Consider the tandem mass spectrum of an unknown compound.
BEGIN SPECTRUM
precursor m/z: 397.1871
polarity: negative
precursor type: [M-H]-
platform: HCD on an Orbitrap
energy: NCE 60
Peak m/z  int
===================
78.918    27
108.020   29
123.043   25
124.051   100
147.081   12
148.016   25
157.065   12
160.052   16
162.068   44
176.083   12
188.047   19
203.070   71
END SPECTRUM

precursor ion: C21H25N4O4-
fragments: 203.070 C12H11O3-; 157.065 C11H9O-; 147.081 C10H11O-; 124.051 C5H6N3O-; 123.043 C5H5N3O-; 108.020 C4H2N3O-
formula: C21H26N4O4
smiles: CC(=O)Nc1cnn(C2CCN(C(=O)COc3cccc4c3OC(C)(C)C4)C2)c1
